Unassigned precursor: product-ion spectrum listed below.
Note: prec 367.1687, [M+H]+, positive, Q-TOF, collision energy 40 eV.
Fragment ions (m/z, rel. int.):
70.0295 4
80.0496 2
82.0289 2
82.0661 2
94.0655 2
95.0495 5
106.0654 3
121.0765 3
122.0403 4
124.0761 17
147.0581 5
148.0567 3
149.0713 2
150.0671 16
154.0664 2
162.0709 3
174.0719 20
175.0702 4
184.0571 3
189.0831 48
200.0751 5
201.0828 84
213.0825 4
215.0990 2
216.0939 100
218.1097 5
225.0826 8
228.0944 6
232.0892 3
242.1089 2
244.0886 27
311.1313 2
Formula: C19H19FN6O
Groups: amide, benzene ring, imidazole, aryl fluoride
Smiles: O=C(c1cn(C2CCC2)nn1)N1CCc2c(ncn2-c2ccc(F)cc2)C1
